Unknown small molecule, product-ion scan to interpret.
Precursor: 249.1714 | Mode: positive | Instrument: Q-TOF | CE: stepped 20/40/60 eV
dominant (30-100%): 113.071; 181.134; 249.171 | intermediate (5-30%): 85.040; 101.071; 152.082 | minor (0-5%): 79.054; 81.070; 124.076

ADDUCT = [M+H]+
NEUTRAL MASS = 248.1637
FORMULA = C13H20N4O
RDBE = 6
SMILES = O=C(NCCCn1ccnc1)N1CCC12CCC2
